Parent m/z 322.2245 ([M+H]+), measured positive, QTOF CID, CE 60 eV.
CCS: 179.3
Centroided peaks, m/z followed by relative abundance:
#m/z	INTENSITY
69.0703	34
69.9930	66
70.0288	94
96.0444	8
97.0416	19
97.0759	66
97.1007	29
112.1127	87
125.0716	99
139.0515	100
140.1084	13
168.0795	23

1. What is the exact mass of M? 321.2165
2. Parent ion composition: C16H28N5O2+
3. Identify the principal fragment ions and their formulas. 125.0716 C6H9N2O+; 112.1127 C7H14N+; 97.0759 C5H9N2+; 70.0288 C3H4NO+; 69.0703 C5H9+
4. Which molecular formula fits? C16H27N5O2
5. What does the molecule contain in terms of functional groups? tertiary amine, urea, piperidine, piperazine
6. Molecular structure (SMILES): Cc1noc(CN2CCN(C(=O)N3C(C)CCCC3C)CC2)n1
